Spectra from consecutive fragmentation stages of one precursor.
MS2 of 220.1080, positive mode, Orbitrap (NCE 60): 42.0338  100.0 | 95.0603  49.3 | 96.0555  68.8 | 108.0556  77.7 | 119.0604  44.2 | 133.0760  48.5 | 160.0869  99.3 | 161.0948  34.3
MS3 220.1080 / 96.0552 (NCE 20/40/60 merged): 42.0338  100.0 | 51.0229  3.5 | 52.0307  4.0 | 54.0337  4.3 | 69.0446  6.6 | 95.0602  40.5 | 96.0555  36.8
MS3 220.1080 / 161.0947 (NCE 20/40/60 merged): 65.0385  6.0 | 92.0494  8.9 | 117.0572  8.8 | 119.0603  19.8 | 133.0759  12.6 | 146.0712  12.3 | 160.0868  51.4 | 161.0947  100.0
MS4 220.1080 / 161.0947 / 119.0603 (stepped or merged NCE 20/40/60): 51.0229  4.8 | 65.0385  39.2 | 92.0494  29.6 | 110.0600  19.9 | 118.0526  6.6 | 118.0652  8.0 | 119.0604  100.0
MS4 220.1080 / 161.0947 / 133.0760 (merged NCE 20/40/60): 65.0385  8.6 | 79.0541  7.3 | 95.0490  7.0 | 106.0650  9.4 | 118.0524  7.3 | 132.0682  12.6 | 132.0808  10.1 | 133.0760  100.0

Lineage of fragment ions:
C11H14N3O2+, minus C2H3O2 gives C9H11N3+, minus C2H4N gives C7H7N2+
C11H14N3O2+, minus C2H3O2 gives C9H11N3+, minus CH2N gives C8H9N2+
What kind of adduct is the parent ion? [M+H]+. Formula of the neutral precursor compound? C11H13N3O2. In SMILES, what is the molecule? c1(C)cc(C(=O)O)c(C)n1-c1cnn(C)c1.
